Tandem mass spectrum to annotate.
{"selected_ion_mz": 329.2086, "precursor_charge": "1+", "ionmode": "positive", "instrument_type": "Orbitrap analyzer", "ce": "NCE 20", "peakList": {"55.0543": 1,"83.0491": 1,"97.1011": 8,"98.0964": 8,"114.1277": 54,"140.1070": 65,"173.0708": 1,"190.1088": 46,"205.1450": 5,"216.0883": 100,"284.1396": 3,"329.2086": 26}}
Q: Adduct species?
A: [M+H]+
Q: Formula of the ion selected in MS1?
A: C17H25N6O+
Q: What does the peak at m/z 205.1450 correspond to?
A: C11H17N4+
Q: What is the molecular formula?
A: C17H24N6O
Q: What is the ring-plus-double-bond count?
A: 9
Q: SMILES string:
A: C1(C)CN(C(=O)Nc2ccnn2-c2nc(C)cc(C)n2)C(C)(C)C1
Q: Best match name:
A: N-[1-(4,6-dimethylpyrimidin-2-yl)-1H-pyrazol-5-yl]-2,2,4-trimethylpyrrolidine-1-carboxamide
